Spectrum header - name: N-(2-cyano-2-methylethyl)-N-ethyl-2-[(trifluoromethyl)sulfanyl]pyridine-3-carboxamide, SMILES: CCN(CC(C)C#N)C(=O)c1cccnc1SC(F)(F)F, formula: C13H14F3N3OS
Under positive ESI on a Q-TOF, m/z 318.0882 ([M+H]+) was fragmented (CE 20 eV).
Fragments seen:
Ion m/z|Int.|label
298.082|100|C13H14F2N3OS+
318.088|47|C13H15F3N3OS+
248.086|26|C12H14N3OS+
161.089|26|
205.989|11|C7H3F3NOS+
133.058|5|
250.045|3|C11H9FN3OS+
187.998|3|C7H4F2NOS+
233.036|2|C9H8F3N2S+
Collision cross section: 163.7
